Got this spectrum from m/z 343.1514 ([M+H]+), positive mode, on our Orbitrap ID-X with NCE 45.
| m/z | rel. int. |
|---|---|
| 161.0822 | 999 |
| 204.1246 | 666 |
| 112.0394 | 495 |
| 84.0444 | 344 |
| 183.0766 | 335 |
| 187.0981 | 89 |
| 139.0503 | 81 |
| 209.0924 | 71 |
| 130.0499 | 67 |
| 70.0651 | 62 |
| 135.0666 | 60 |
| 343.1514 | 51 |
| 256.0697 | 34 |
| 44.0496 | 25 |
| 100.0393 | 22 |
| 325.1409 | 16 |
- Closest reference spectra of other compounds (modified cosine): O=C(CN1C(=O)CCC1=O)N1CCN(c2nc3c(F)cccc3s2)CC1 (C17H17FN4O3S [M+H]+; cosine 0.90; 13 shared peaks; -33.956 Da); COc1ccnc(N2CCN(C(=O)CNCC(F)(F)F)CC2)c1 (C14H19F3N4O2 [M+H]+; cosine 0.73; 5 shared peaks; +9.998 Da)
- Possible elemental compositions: C16H23F5S (+0.2 ppm), C16H18N6O3 (+0.2 ppm), C24H22S (-0.3 ppm), C10H19N10O2P (+3.3 ppm); 33 CHNOPSFCl formulas within 5 ppm
- Chemical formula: C16H18N6O3
- Major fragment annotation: 204.1246 C10H14N5+; 161.0822 C8H9N4+; 112.0394 C5H6NO2+
- DBE: 11
- Which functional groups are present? amide; imide; piperazine; pyrimidine
- Inferred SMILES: C1CN(C(=O)CN2C(=O)CCC2=O)CCN1c1ncnc2[nH]ccc12
